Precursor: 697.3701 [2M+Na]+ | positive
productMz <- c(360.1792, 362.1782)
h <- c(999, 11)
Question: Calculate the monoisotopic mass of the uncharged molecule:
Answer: 337.1903
Question: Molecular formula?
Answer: C19H23N5O
Question: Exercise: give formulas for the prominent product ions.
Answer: 360.1792 C19H23N5NaO+
Question: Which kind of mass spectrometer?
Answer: Bruker timsTOF Pro 2
Question: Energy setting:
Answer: 20 eV
Question: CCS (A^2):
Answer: 264.8
